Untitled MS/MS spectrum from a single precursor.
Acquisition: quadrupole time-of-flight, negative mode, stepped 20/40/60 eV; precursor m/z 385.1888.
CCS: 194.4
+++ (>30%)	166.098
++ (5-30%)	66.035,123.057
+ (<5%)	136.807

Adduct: [M+HCOO]-
Formula: C19H24N4O2
Name: 2-(1-methyl-1H-pyrazol-5-yl)-N-{[(1S,2S)-2-phenylcyclopropyl]methyl}morpholine-4-carboxamide
Smiles: Cn1nccc1C1CN(C(=O)NCC2CC2c2ccccc2)CCO1
